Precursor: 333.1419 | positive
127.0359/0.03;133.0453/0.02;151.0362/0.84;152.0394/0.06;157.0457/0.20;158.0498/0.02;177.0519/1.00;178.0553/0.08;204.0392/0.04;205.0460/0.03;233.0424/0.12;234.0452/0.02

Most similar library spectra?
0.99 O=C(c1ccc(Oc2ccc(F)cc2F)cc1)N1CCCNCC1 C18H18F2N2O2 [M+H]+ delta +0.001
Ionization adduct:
[M+H]+
Which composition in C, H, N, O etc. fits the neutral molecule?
C18H18F2N2O2
Which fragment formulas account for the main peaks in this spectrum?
233.0424 C13H7F2O2+, 204.0392 C12H6F2O+, 177.0519 C11H7F2+
What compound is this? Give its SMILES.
NC1CCN(C(=O)c2ccc(Oc3ccc(F)cc3F)cc2)CC1
Which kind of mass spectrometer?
Bruker timsTOF Pro 2
Energy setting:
60 eV
CCS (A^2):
181.5
